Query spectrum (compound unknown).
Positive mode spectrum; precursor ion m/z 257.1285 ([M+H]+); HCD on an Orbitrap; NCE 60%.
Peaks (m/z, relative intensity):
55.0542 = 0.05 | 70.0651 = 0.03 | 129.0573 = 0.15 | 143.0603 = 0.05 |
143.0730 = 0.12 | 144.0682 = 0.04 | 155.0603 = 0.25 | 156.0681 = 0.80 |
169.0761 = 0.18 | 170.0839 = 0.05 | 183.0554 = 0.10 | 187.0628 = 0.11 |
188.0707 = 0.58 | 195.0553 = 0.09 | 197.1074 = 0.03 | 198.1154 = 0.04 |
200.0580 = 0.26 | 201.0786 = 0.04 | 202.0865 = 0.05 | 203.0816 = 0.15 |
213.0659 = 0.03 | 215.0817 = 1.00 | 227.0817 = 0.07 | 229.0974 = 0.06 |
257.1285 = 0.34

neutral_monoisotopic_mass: 256.1212
Composition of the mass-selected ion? C15H17N2O2+
Which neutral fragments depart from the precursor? C4H8O2 (C4H8O2) to 169.0761
From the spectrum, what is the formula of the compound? C15H16N2O2
Annotated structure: c1cc(C(=O)OC)cc2c(N3CCCC3)ccnc12
